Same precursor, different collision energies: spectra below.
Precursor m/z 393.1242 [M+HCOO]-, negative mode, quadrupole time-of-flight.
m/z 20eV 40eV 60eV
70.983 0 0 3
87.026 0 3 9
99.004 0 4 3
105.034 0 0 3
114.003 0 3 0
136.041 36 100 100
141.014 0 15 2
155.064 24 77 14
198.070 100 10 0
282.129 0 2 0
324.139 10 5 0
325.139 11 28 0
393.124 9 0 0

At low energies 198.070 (C8H12N3OS-) dominates the spectrum; 136.041 (C7H6NO2-) does so at high energies.
Question: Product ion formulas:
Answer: 198.070 C8H12N3OS-, 136.041 C7H6NO2-
Question: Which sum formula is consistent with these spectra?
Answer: C16H20N4O3S
Question: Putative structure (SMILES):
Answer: CCc1nc(C(C)NC(=O)NCCc2ccc([N+](=O)[O-])cc2)cs1
